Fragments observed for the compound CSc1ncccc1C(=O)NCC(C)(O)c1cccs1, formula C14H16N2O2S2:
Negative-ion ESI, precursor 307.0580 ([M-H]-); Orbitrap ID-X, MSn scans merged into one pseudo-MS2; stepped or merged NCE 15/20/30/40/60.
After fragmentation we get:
+++ (> 30 %)	133.0406,175.0510,223.0538
++ (5–30 %)	41.9984,46.9958,70.0296,82.9955,98.0246,124.0225,132.0329,307.0578
+ (≤ 5 %)	78.0349,103.0302,105.0459,123.0147,150.0015
